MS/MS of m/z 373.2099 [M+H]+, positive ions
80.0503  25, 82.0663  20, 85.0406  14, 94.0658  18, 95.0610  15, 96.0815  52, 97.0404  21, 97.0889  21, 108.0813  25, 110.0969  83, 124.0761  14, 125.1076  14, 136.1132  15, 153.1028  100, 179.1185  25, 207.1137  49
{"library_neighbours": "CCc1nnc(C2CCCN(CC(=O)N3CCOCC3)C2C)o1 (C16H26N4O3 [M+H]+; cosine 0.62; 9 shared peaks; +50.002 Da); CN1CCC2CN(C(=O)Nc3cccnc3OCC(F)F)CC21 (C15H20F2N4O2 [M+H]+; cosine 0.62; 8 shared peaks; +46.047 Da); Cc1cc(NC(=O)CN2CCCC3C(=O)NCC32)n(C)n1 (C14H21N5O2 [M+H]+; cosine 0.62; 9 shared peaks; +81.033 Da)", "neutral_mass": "372.2022", "candidate_formulas": "C17H24N8O2 (+1.1 ppm), C16H28N4O6 (+4.7 ppm), C19H30F2N2OS (-5.6 ppm), C21H34ClFS (-7.4 ppm), C17H35ClFO3P (+8.0 ppm); 55 CHNOPSFCl formulas within 10 ppm", "formula": "C17H24N8O2", "fragments": "207.1137 C11H15N2O2+; 179.1185 C10H15N2O+; 153.1028 C8H13N2O+; 110.0969 C7H12N+; 108.0813 C7H10N+; 97.0889 C6H11N+; 96.0815 C6H10N+; 80.0503 C5H6N+", "smiles": "O=C(CCn1ccnn1)N1CC2CCCN(C(=O)CCn3ccnn3)C2C1", "instrument": "Bruker timsTOF Pro 2", "collision_energy": "60 eV", "ccs": "179.6"}
